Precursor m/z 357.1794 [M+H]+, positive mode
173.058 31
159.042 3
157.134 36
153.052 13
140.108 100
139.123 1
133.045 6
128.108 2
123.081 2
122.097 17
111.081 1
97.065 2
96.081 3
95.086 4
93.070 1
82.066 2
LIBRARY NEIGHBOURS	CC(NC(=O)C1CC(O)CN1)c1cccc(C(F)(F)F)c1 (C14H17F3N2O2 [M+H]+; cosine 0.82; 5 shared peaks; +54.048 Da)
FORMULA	C18H23F3N2O2
FRAGMENTS	173.058 C9H8F3+, 159.042 C8H6F3+, 157.134 C8H17N2O+, 140.108 C8H14NO+, 95.086 C7H11+
GROUPS	amide; benzene ring; piperidine; trifluoromethyl
SMILES	NC(=O)CCC1CCN(C(=O)CCc2ccc(C(F)(F)F)cc2)CC1
INSTRUMENT	Bruker timsTOF Pro 2
COLLISION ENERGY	40 eV
CCS	176.8
